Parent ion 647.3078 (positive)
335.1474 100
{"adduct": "[2M+Na]+", "neutral_mass": "312.1586", "formula": "C17H20N4O2", "fragments": "335.1474 C17H20N4NaO2+", "instrument": "Bruker timsTOF Pro 2", "collision_energy": "60 eV", "ccs": "251.2"}
